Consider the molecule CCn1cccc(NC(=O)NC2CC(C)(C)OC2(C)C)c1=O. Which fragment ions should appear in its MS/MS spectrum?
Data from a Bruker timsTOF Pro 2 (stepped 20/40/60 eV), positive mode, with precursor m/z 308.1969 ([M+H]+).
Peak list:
81.045 [22]
88.076 [29]
91.030 [25]
93.045 [156]
109.040 [31]
110.048 [23]
111.056 [184]
119.024 [46]
137.035 [202]
139.087 [1000]
144.139 [21]
165.066 [420]
308.198 [26]
